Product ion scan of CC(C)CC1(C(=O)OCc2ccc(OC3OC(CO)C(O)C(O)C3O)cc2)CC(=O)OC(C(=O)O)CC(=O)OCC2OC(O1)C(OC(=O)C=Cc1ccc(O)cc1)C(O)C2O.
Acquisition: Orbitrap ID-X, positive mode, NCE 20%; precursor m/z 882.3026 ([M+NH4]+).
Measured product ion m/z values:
peakList = {597.182: 15, 309.097: 4, 273.075: 3, 255.065: 9, 231.065: 12, 177.039: 2, 147.044: 48, 107.049: 100}
